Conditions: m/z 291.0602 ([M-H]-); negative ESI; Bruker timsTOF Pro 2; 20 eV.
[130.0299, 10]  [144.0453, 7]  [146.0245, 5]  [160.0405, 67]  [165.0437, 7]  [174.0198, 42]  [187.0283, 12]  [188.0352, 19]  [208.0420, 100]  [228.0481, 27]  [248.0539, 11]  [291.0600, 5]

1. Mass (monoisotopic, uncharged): 292.0671
2. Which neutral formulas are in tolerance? C11H11F3N2O4 (+1.3 ppm), C14H10F6 (-4.1 ppm), C7H13FN8S2 (-4.7 ppm), C16H17ClOS (-4.8 ppm), C13H18ClFO2S (-8.7 ppm); 55 CHNOPSFCl formulas within 10 ppm
3. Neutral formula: C11H11F3N2O4
4. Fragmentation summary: 208.0420 C10H7FNO3-; 174.0198 C9H4NO3-; 160.0405 C9H6NO2-
5. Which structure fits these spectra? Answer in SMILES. COC(=O)c1ccc(NC(N)=O)c(OCC(F)(F)F)c1
